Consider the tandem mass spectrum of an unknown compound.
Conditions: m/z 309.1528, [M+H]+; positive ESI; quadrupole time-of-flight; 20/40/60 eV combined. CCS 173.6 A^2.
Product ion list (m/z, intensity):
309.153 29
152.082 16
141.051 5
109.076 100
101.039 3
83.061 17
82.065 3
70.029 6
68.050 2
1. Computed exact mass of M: 308.1449
2. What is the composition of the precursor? C15H19F2N4O+
3. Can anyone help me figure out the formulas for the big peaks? 152.082 C7H10N3O+; 141.051 C8H7F2+; 109.076 C6H9N2+; 101.039 C8H5+; 83.061 C4H7N2+; 70.029 C3H4NO+
4. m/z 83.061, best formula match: C4H7N2+
5. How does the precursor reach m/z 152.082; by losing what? C8H9F2N
6. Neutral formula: C15H18F2N4O
7. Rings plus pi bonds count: 8
8. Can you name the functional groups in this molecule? urea, benzene ring, pyrazole, aryl fluoride
9. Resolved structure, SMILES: CC(NC(=O)NC(C)c1ccc(F)cc1F)c1cnn(C)c1
